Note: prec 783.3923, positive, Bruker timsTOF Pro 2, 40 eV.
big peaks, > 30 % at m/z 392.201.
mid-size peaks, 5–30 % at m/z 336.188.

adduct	[2M+H]+
formula	C18H23F2N7O
precursor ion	C36H47F4N14O2+
groups	amide; pyrrolidine
smiles	CC1(C(=O)NCC23CCCC2CN(c2ccc4nnnn4n2)C3)CC(F)(F)C1
